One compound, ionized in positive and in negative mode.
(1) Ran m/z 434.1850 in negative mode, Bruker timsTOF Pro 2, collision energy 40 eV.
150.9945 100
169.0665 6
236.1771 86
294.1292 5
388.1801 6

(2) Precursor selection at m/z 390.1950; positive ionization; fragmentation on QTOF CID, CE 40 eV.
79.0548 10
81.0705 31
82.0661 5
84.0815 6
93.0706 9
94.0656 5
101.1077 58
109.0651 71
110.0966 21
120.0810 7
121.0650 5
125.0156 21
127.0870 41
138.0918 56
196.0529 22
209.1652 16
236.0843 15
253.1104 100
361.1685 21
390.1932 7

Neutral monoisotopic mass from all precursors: 389.1868 from 434.1850 as [M+HCOO]-; 389.1877 from 390.1950 as [M+H]+.
Question: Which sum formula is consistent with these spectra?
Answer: C21H28ClN3O2
Question: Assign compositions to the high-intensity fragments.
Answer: from the [M+H]+ precursor, 253.1104 C13H18ClN2O+, 138.0918 C8H12NO+, 127.0870 C6H11N2O+, 109.0651 C7H9O+, 101.1077 C5H13N2+
Question: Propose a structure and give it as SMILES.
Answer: CC1CN(C(=O)C2CC23CCNCC3)CCN1C(=O)Cc1cccc(Cl)c1
